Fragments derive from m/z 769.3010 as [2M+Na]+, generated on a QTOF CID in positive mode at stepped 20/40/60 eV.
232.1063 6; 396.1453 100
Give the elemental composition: C18H20FN5O3
